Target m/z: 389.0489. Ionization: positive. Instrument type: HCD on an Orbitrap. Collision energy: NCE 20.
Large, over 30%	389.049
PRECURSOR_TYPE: [M+H]+. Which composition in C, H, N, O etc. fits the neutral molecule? C18H17BrN2O3.
